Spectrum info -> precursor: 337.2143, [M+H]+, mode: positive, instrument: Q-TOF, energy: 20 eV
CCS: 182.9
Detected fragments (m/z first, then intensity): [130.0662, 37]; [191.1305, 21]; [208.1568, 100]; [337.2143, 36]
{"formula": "C19H24N6", "fragments": "208.1568 C10H18N5+; 191.1305 C10H15N4+; 130.0662 C9H8N+", "smiles": "CNc1cc(N2CCCC2CNCc2ccc3[nH]ccc3c2)ncn1"}
